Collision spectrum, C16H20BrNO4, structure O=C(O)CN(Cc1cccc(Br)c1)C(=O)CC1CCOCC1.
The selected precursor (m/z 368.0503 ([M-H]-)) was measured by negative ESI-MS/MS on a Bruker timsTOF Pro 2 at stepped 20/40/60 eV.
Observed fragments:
No.	ProductMz	RelativeIntensity
1	78.919	537
2	141.091	71
3	168.965	109
4	241.983	1000
5	324.062	100
6	368.050	933
Ion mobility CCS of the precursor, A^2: 183.8
